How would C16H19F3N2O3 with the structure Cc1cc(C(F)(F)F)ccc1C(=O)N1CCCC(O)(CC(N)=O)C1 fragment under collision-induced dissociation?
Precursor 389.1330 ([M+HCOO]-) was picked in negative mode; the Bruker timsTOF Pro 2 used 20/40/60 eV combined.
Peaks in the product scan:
124.0400 21 C6H6NO2-
159.0428 161 C8H6F3-
266.0793 50 C14H11F3NO-
284.0903 999 C14H13F3NO2-
343.1272 252 C16H18F3N2O3-
Ion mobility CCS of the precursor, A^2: 182.4
